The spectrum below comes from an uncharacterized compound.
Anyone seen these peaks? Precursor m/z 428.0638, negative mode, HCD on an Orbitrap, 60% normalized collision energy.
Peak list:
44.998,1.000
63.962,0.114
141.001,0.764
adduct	[M+HCOO]-
fragments	141.001 C6H5O2S-; 63.962 O2S-
formula	C17H18FNO4S2
smiles	O=S(=O)(c1ccccc1)C1CCN(S(=O)(=O)Cc2cccc(F)c2)C1
